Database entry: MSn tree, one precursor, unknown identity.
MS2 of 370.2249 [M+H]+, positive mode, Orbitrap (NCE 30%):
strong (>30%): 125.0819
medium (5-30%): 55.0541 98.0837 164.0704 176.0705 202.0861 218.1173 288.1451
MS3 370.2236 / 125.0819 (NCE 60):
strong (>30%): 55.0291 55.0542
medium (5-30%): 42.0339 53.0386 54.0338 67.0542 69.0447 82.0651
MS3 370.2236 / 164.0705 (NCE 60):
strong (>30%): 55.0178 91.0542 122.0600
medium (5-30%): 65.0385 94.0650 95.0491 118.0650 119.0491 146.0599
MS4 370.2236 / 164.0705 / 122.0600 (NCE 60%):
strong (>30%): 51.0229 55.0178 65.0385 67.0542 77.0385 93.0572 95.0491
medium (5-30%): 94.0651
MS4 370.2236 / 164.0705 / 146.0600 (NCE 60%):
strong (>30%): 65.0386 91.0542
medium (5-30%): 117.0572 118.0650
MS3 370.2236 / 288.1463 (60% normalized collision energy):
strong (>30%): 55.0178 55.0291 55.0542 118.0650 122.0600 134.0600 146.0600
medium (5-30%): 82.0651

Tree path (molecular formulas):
C20H28N5O2+, minus C15H19NO2 gives C5H9N4+
C20H28N5O2+, minus C11H18N4 gives C9H10NO2+, minus C2H2O gives C7H8NO+
C20H28N5O2+, minus C11H18N4 gives C9H10NO2+, minus H2O gives C9H8NO+
C20H28N5O2+, minus C6H10 gives C14H18N5O2+
Which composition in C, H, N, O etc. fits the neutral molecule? C20H27N5O2. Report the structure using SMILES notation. O=C1CCc2cc(OCCCCc3nnnn3C3CCCCC3)ccc2N1. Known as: cilostazol.
